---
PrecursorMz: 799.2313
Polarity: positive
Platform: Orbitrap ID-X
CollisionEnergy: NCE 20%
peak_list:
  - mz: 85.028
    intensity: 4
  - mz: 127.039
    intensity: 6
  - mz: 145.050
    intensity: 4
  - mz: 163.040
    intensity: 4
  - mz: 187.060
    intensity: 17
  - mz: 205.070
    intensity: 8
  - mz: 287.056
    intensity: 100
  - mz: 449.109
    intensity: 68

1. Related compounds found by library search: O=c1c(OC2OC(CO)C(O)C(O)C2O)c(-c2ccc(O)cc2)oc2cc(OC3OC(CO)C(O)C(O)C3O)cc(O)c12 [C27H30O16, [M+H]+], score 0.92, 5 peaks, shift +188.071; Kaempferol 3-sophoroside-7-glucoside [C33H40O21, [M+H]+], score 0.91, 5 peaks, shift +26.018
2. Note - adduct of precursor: [M+H]+
3. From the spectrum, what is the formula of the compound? C35H42O21
4. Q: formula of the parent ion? C35H43O21+
5. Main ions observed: 449.109 C21H21O11+, 287.056 C15H11O6+, 205.070 C8H13O6+, 187.060 C8H11O5+, 145.050 C6H9O4+, 127.039 C6H7O3+, 85.028 C4H5O2+
6. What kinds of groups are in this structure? ester; phenol; alcohol; glycoside; benzene ring
7. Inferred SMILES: CC(=O)OCC1OC(Oc2c(-c3ccc(O)cc3)oc3cc(OC4OC(CO)C(O)C(O)C4O)cc(O)c3c2=O)C(OC2OC(C)C(O)C(O)C2O)C(O)C1O
